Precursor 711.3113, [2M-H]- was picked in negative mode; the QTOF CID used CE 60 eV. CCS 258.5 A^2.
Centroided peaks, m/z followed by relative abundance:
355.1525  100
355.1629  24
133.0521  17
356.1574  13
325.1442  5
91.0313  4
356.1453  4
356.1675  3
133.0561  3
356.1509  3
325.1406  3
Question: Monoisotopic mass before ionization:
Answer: 356.1597
Question: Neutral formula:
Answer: C17H20N6O3
Question: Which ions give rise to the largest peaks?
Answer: 355.1525 C17H19N6O3-, 133.0521 C6H5N4-, 91.0313 C5H3N2-
Question: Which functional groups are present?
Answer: amide; methoxy; pyridine; pyrazole
Question: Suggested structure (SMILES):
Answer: COCCn1cc(C2OCCC2C(=O)Nc2ccc3nncn3c2)cn1
Question: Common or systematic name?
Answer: (2S,3S)-2-[1-(2-methoxyethyl)-1H-pyrazol-4-yl]-N-{[1,2,4]triazolo[4,3-a]pyridin-6-yl}oxolane-3-carboxamide
